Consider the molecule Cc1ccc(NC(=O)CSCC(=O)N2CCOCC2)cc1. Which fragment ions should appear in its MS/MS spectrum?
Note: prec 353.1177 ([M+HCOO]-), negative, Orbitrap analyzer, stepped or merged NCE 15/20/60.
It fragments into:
41.0030 (11)(C2HO-) 44.9978 (13) 86.9907 (2)(C3H3OS-) 106.0662 (19)(C7H8N-) 148.0762 (2)(C9H10NO-)
220.0430 (15)(C11H10NO2S-) 307.1117 (100)(C15H19N2O3S-)
